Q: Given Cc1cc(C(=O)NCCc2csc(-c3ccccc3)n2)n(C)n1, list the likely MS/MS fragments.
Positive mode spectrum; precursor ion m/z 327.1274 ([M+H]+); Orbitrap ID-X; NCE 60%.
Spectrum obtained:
123.0550 (100), 85.0103 (42), 188.0528 (16), 54.0336 (11), 44.9792 (7), 104.0492 (4), 42.0336 (2)
